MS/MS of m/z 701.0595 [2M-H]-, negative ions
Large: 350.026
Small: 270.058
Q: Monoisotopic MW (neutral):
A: 351.0332
Q: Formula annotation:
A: C16H14ClNO4S
Q: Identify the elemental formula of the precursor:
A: C32H27Cl2N2O8S2-
Q: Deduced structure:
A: O=C(O)c1ccc(Cl)c(S(=O)(=O)Nc2ccc3c(c2)CCC3)c1
Q: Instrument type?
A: Bruker timsTOF Pro 2
Q: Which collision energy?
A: 20 eV
Q: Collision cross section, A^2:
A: 245.8
